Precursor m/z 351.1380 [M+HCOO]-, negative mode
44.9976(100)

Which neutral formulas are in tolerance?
C14H24FO4P (+0.6 ppm), C16H22N2O2S (-1.3 ppm), C11H22F4N2OS (+2.9 ppm), C9H22N8S2 (-3.6 ppm); 14 CHNOPSFCl formulas within 5 ppm
Suggest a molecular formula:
C16H22N2O2S
SMILES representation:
Cc1ccc(SCCC(=O)N2CCC(C(N)=O)CC2)cc1
Which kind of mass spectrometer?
Orbitrap ID-X
Energy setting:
NCE 20%
